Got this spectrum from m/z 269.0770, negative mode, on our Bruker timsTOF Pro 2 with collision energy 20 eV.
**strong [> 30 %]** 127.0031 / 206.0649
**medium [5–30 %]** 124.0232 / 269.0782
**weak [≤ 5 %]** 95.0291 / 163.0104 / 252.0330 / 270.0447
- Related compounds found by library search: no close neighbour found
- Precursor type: [M-H]-
- Calc. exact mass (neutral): 270.0838
- Which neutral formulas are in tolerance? C12H15FN2O2S (+1.7 ppm), C9H16F2N2O3S (-2.6 ppm), C10H17F2O4P (+3.8 ppm), C17H12F2O (-5.0 ppm), C13H16FO3P (+8.0 ppm); 28 CHNOPSFCl formulas within 10 ppm
- Based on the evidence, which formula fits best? C12H15FN2O2S
- Annotate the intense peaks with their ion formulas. 206.0649 C11H12NOS-, 127.0031 C6H4FS-
- Neutral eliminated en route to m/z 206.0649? CH2FNO
- Enter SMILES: CC(C)C(Sc1ccccc1F)C(=O)NC(N)=O
